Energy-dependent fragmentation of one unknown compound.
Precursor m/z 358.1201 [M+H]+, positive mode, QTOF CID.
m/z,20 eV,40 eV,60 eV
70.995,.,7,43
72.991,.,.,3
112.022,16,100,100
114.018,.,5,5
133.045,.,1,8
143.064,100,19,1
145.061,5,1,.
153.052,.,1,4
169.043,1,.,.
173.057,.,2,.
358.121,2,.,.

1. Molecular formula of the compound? C16H18F3N3OS
2. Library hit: 3-methyl-3-[(2-methyl-1,3-thiazol-4-yl)methyl]-1-{1-[3-(trifluoromethyl)phenyl]ethyl}urea
3. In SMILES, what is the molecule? Cc1nc(CN(C)C(=O)NC(C)c2cccc(C(F)(F)F)c2)cs1
